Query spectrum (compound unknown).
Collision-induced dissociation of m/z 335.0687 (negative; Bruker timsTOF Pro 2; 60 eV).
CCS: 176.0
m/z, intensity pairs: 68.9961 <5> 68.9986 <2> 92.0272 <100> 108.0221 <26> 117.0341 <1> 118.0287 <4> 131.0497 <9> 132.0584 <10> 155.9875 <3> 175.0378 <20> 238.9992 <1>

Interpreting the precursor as [M-H]- gives M = 335.0687 + 1.0073, i.e. 336.0760 Da.
Taking C13H15F3N2O3S from the 105 candidates at 10 ppm (+1.3 ppm error, RDBE 6).
Diagnostic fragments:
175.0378 C8H6F3O-, loss of C5H8N2O2S
92.0272 C6H4O-, loss of C7H10F3N2O2S
68.9961 CF3-, loss of C12H14N2O3S
Substructure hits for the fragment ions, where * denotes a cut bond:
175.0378 *c1ccc(OCC(F)(F)F)cc1
92.0272 *Oc1ccc(*)cc1
68.9961 *C(F)(F)F
This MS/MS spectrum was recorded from O=S(=O)(NC1C2CNCC21)c1ccc(OCC(F)(F)F)cc1, which has the formula C13H15F3N2O3S.
